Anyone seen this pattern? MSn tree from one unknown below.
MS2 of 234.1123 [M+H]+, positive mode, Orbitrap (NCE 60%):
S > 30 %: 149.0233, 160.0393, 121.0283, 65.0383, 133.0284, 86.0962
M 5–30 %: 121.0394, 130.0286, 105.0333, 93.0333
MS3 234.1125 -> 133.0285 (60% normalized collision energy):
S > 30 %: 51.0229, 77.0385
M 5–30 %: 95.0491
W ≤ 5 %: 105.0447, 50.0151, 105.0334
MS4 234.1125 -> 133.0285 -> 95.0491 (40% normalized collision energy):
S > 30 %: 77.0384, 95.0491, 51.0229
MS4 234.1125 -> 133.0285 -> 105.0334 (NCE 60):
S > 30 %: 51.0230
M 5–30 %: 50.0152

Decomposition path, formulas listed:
C13H16NO3+ -(C5H11NO)-> C8H5O2+ -(CO)-> C7H5O+
1. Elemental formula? C13H15NO3
2. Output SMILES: O=C(O)c1ccccc1C(=O)N1CCCCC1
